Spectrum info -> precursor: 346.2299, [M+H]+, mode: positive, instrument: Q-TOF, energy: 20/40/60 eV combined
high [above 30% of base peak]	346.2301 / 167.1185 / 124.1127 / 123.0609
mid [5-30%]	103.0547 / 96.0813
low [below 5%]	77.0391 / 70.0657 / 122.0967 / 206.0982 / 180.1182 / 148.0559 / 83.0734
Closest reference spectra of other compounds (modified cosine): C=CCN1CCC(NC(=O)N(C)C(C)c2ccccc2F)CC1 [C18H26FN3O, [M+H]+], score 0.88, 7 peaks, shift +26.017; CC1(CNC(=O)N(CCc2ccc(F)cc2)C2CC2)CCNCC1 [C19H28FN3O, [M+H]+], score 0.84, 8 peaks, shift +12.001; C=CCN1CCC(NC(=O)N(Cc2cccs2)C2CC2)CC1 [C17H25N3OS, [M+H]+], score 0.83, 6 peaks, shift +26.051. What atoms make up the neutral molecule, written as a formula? C20H28FN3O. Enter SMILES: c1ccc(CCN(C(=O)NC2CCN3CCCC3C2)C2CC2)cc1F.
